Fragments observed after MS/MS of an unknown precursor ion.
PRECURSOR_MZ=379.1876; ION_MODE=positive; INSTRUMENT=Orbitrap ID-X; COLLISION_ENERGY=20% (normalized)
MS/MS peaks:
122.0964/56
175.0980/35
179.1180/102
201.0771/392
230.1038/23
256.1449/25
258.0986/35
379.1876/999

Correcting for [M+H]+, the parent compound comes out at 379.1876 - 1.0073 = 378.1803 Da.
39 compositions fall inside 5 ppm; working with C20H22N6O2 (-0.3 ppm; RDBE 13).
Main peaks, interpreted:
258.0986 C12H12N5O2+, loss of C8H11N
201.0771 C10H9N4O+, loss of C10H14N2O
179.1180 C10H15N2O+, loss of C10H8N4O
175.0980 C9H11N4+, loss of C11H12N2O2
122.0964 C8H12N+, loss of C12H11N5O2
These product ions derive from Cc1cccc(C)c1NC(=O)CNC(=O)NCc1ccnc(-n2ccnc2)c1, molecular formula C20H22N6O2.
